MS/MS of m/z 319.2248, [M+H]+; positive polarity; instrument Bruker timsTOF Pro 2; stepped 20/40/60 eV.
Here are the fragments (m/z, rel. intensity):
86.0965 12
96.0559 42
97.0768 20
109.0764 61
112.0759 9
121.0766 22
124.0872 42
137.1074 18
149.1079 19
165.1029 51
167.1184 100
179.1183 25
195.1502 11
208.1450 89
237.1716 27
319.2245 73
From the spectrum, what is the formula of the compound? C16H26N6O
Any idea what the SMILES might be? CCn1ccnc1C1OCCC1CNCc1c(C)nnn1CC
